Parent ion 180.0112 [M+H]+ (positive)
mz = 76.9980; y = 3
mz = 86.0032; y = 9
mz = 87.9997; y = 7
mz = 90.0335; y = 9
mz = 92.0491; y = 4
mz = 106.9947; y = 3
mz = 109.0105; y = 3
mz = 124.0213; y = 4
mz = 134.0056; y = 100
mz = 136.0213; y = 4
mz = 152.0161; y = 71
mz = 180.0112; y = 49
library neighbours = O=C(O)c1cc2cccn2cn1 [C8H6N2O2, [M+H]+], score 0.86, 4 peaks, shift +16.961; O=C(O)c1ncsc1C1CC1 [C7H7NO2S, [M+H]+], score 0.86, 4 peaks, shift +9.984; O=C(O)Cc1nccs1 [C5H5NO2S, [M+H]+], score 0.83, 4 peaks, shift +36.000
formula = C8H5NO2S
precursor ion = C8H6NO2S+
name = Benzothiazole-2-carboxylic acid
smiles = c12ccccc1nc(C(=O)O)s2
instrument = Orbitrap ID-X
collision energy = NCE 45
